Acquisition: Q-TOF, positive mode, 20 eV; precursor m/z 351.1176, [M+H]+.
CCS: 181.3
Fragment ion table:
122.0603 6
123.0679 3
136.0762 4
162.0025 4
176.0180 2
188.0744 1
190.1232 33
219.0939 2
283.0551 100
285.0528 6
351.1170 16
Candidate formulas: C17H19FN2O3S (+0.8 ppm), C14H18ClF3N4O (-5.1 ppm), C25H18S (-7.4 ppm); 101 CHNOPSFCl formulas within 10 ppm
Identify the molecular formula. C17H19FN2O3S
Precursor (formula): C17H20FN2O3S+
If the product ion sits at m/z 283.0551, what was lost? C5H8
What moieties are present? methoxy; aniline nitrogen; sulfonamide; benzene ring; pyridine; aryl fluoride
Compound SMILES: COc1ccc(N(C(C)C2CC2)S(=O)(=O)c2cncc(F)c2)cc1
Compound: N-(1-cyclopropylethyl)-5-fluoro-N-(4-methoxyphenyl)pyridine-3-sulfonamide
